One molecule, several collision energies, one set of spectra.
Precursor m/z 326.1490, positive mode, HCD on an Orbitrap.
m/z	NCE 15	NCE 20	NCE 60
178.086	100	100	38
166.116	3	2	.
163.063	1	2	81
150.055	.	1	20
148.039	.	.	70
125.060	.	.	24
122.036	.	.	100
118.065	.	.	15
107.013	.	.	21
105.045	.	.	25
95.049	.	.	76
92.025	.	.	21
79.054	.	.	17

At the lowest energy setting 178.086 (C10H12NO2+) is the base peak; at the highest, 122.036 (C7H6O2+) is.
1. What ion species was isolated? [M+H]+
2. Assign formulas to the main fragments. 178.086 C10H12NO2+; 163.063 C9H9NO2+; 125.060 C7H9O2+; 122.036 C7H6O2+; 118.065 C8H8N+; 105.045 C6H5N2+; 95.049 C6H7O+; 92.025 C6H4O+
3. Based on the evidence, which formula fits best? C18H19N3O3
4. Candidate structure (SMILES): COc1ccc(C(C)=Nn2c(C)cc(C)c(C#N)c2=O)c(OC)c1
